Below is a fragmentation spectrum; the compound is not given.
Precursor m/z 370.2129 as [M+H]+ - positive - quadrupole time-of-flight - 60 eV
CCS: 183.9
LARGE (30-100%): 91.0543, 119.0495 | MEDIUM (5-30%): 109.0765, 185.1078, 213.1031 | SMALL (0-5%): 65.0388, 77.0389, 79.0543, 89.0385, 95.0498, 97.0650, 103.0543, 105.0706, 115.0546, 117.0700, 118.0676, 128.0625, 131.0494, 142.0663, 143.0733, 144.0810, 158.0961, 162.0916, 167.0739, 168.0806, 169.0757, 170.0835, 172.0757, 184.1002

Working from [M+H]+: M = 370.2129 - 1.0073 = 369.2056 Da.
Elemental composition C21H27N3O3 (+1.0 ppm, RDBE 10), picked from 46 formulas within 10 ppm.
Diagnostic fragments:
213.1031 C13H13N2O+, loss of C8H15NO2
185.1078 C12H13N2+, loss of C9H15NO3
144.0810 C10H10N+, loss of C11H18N2O3
119.0495 C8H7O+, loss of C13H21N3O2
109.0765 C6H9N2+, loss of C15H19NO3
97.0650 C6H9O+, loss of C15H19N3O2
91.0543 C7H7+, loss of C14H21N3O3; benzyl/tropylium
89.0385 C7H5+, loss of C14H23N3O3
65.0388 C5H5+, loss of C16H23N3O3
Structure: Cc1cc(C)n(Cc2cccc(C(=O)N3CCOC4(CCCOC4)C3)c2)n1 (C21H27N3O3).
